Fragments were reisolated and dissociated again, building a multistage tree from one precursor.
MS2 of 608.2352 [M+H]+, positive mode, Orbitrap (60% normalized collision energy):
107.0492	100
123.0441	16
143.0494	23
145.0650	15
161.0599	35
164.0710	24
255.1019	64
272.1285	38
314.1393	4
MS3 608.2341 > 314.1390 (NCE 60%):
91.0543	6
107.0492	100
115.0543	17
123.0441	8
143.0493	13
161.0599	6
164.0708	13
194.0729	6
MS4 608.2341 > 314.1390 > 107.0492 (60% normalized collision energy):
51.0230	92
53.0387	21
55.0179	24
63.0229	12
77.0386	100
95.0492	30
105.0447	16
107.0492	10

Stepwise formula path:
C29H38NO13+ -(C11H18O9)-> C18H20NO4+ -(C11H13NO3)-> C7H7O+
FORMULA: C29H37NO13
CLASS: Benzylisoquinolines
SMILES: CC(=O)N1CCc2ccc(O)c(OC3OC(COC4OCC(O)(CO)C4O)C(O)C(O)C3O)c2C1Cc1ccc(O)cc1
